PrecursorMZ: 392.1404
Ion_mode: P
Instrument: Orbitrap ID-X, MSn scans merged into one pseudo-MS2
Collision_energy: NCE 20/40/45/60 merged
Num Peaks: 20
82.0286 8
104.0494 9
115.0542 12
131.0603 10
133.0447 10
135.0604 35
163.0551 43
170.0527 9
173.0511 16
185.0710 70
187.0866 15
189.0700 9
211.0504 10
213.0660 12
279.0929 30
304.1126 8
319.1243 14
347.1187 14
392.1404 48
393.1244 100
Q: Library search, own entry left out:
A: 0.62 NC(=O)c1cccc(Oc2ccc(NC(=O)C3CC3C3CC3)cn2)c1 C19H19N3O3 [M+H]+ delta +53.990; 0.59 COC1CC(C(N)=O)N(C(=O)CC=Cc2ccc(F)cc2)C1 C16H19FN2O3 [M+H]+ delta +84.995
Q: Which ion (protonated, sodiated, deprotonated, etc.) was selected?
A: [M+H]+
Q: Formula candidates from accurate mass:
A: C22H18FN3O3 (-0.2 ppm), C11H27Cl2N7O2S (+1.9 ppm), C13H26FNO9S (+4.8 ppm); 64 CHNOPSFCl formulas within 5 ppm
Q: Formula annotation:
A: C22H18FN3O3
Q: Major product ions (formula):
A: 347.1187 C21H16FN2O2+, 319.1243 C20H16FN2O+, 213.0660 C12H9N2O2+, 187.0866 C11H11N2O+, 185.0710 C11H9N2O+, 163.0551 C10H8FO+, 135.0604 C9H8F+, 115.0542 C9H7+
Q: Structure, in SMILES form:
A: NC(=O)c1cccc(Oc2ccc(NC(=O)C3CC3c3ccc(F)cc3)cn2)c1
Q: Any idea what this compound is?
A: 3-({5-[(1R,2R)-2-(4-fluorophenyl)cyclopropaneamido]pyridin-2-yl}oxy)benzamide
